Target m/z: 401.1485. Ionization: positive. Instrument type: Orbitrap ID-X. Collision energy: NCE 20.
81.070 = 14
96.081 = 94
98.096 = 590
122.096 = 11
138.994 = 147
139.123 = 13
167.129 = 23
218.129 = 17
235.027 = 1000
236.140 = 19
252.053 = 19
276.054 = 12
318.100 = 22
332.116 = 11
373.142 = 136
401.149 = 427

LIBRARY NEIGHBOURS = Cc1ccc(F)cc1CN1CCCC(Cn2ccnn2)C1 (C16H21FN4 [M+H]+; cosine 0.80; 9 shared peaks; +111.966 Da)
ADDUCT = [M+H]+
FORMULA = C19H21ClN6O2
FRAGMENTS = 235.027 C11H8ClN2O2+; 98.096 C6H12N+; 96.081 C6H10N+
SMILES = O=C(CCc1nnc(-c2ccc(Cl)cc2)o1)N1CCC(Cn2ccnn2)CC1
